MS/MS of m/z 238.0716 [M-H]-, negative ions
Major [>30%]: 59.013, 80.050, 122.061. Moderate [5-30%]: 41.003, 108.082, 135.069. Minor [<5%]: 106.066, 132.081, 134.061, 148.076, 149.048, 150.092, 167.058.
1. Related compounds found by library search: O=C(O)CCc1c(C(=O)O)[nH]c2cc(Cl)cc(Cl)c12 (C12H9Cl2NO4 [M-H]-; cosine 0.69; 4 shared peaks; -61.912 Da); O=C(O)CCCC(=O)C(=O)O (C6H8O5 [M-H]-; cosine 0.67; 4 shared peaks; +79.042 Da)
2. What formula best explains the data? C11H13NO5
3. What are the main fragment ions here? 135.069 C8H9NO-, 122.061 C7H8NO-, 108.082 C7H10N-, 80.050 C5H6N-, 59.013 C2H3O2-
4. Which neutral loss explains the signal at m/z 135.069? C3H3O4
5. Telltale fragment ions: 59.013 = acetate or sugar cross-ring ion
6. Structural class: Organic oxygen compounds > Organooxygen compounds > Carbonyl compounds
7. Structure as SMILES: OC(=O)CCc1c[nH]c(C(C)=O)c1CC(=O)O
8. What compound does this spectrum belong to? 3-[5-acetyl-4-(carboxymethyl)-1H-pyrrol-3-yl]propanoic acid
9. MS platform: Orbitrap ID-X
10. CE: NCE 60
